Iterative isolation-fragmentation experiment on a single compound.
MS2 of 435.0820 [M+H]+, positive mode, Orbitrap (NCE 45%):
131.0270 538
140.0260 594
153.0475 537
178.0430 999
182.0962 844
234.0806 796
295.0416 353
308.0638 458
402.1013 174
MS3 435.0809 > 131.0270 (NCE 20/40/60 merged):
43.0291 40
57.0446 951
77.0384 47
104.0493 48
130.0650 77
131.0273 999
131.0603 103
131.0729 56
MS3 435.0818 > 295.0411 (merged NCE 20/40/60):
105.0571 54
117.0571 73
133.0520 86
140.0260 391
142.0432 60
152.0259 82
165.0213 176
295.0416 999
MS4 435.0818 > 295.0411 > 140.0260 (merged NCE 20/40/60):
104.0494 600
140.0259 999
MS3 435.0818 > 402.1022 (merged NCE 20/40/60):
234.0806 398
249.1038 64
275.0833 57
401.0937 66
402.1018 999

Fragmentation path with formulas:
C18H20ClN6OS2+ -(C6H8N2S)-> C12H12ClN4OS+ -(C5H5N3OS)-> C7H7ClN+
C18H20ClN6OS2+ -(HS)-> C18H19ClN6OS+
Elemental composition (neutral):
C18H19ClN6OS2
Molecular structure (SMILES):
c1(Cl)cccc(NC(=O)CSc2nnc(CSc3nc(C)cc(C)n3)n2C)c1
